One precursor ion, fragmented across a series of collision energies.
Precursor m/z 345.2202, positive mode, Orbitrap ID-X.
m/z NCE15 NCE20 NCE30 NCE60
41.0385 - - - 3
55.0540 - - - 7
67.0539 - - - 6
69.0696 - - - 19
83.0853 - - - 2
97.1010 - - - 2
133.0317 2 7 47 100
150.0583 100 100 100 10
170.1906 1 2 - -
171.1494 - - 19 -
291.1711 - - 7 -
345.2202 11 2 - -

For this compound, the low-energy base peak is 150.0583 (C5H12NO2S+) and the high-energy base peak is 133.0317 (C5H9O2S+).
ADDUCT: [M+H]+
FRAGMENTS: 171.1494 C9H19N2O+; 150.0583 C5H12NO2S+; 133.0317 C5H9O2S+; 69.0696 C5H9+
FORMULA: C17H32N2O3S
SMILES: CCCCC1CCC(CNC(=O)NCC2CCS(=O)(=O)C2)CC1
